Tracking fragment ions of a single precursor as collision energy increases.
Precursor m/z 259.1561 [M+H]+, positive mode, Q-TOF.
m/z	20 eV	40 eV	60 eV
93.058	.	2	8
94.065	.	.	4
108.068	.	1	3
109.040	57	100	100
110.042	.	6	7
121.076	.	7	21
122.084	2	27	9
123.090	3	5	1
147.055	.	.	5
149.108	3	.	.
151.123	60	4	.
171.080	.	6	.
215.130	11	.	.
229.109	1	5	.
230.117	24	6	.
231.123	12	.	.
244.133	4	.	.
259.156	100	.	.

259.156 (C14H19N4O+) rules the low-energy spectrum, and 109.040 (C5H5N2O+) rules the high-energy one.
Product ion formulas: 231.123 C12H15N4O+; 230.117 C12H14N4O+; 215.130 C12H15N4+; 151.123 C9H15N2+; 122.084 C7H10N2+; 121.076 C7H9N2+; 109.040 C5H5N2O+
Assigned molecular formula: C14H18N4O
Structure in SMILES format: CCN(C)c1cccc(NC(=O)c2cc(C)n[nH]2)c1
